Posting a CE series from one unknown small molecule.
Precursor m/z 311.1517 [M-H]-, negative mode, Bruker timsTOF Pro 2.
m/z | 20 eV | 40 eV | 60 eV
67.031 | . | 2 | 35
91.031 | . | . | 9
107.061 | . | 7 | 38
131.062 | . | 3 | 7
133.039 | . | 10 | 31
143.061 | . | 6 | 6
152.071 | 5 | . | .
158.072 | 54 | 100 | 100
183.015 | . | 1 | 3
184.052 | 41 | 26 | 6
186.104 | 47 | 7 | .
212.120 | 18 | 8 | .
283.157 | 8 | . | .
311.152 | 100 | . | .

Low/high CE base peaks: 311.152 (C17H19N4O2-) / 158.072 (C9H8N3-).
Question: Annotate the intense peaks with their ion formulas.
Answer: 184.052 C10H6N3O-, 158.072 C9H8N3-, 133.039 C7H5N2O-, 107.061 C6H7N2-, 67.031 C3H3N2-
Question: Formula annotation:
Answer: C17H20N4O2
Question: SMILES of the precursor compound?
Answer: C=C(C)CN(CC)C(=O)C(=O)Nc1cccc(-n2ccnc2)c1
